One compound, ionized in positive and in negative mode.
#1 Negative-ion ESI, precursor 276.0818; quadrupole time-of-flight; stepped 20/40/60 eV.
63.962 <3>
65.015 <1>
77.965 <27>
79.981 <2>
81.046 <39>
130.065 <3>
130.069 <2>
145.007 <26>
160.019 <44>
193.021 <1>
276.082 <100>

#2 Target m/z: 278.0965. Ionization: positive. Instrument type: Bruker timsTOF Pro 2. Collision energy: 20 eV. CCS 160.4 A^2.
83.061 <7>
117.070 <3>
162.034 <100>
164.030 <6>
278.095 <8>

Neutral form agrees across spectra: 277.0891 from 276.0818 as [M-H]-, 277.0892 from 278.0965 as [M+H]+.
What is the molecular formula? C13H15N3O2S
Fragmentation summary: from the [M+H]+ precursor, 117.070 C9H9+, 83.061 C4H7N2+
Give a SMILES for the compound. Cn1cc(S(=O)(=O)NC2CCc3ccccc32)cn1
